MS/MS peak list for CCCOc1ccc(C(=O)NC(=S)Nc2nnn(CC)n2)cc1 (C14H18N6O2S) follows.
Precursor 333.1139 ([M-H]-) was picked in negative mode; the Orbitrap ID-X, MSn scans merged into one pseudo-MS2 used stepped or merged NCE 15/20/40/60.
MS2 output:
41.998(490) [CNO-]
63.011(169)
66.010(398) [C2N3-]
88.019(143) [C6H2N-]
89.027(330) [C6H3N-]
117.022(636) [C7H3NO-]
118.030(248) [C7H4NO-]
160.028(667)
178.087(315) [C10H12NO2-]
203.082(999)
205.008(429) [C9H5N2O2S-]
271.120(209)
